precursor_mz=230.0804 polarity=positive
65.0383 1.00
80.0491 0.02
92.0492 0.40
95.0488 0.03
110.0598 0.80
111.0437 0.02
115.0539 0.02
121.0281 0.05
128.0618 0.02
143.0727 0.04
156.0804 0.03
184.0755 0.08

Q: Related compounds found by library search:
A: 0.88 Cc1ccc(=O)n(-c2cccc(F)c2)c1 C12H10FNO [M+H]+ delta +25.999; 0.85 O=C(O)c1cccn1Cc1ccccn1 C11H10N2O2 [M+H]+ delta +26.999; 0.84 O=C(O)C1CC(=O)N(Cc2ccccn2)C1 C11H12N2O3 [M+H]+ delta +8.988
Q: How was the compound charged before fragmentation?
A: [M+H]+
Q: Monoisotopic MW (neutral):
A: 229.0739
Q: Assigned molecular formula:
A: C13H11NO3
Q: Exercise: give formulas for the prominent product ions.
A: 184.0755 C12H10NO+, 143.0727 C10H9N+, 121.0281 C7H5O2+, 110.0598 C6H8NO+, 95.0488 C6H7O+, 92.0492 C6H6N+, 65.0383 C5H5+
Q: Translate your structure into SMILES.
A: Cc1cccnc1Oc1ccc(C(=O)O)cc1
Q: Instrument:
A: Orbitrap ID-X
Q: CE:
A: NCE 60
